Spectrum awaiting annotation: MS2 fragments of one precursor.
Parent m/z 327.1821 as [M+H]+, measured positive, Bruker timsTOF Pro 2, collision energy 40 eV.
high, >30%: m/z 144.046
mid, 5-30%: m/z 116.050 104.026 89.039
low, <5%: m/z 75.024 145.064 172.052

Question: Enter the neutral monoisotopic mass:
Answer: 326.1743
Question: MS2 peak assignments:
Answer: 144.046 C9H6NO+, 116.050 C8H6N+, 89.039 C7H5+
Question: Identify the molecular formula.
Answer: C18H22N4O2
Question: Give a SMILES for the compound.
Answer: O=C(c1ccc(-n2ccnn2)cc1)N1CCCC1C1CCOCC1
